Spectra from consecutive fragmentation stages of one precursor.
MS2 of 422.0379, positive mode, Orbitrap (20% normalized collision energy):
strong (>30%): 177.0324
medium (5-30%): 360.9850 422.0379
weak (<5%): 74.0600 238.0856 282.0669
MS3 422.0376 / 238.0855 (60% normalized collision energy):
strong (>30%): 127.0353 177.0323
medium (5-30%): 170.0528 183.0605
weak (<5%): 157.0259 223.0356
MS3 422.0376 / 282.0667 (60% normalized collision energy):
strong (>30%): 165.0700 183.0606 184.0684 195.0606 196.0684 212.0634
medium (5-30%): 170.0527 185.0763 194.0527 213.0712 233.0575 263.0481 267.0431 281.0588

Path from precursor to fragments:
C17H17BrF4NO2+, minus C2H7BrNO gives C15H10F4O+
ADDUCT: [M+H]+
FORMULA: C17H16BrF4NO2
NAME: USP25/28 inhibitor AZ1
SMILES: OCCNCc1cc(Br)ccc1OCc1ccc(F)c(C(F)(F)F)c1
